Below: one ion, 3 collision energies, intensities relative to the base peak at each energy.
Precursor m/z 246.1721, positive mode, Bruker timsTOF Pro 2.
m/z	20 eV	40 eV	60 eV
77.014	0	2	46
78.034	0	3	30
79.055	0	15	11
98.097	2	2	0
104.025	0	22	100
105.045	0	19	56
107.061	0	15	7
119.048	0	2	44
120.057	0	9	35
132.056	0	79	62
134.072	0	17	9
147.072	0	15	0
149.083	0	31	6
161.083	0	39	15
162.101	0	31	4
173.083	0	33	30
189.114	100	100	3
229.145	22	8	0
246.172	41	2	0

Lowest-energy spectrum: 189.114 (C10H13N4+) on top. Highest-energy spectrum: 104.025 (C5H2N3+) on top.
{"adduct": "[M+H]+", "fragments": "229.145 C13H17N4+, 189.114 C10H13N4+, 173.083 C9H9N4+, 161.083 C8H9N4+, 149.083 C7H9N4+, 134.072 C7H8N3+, 132.056 C7H6N3+, 120.057 C6H6N3+", "formula": "C13H19N5", "smiles": "CCc1nc(C#N)cc(N2CC(C)NC(C)C2)n1"}
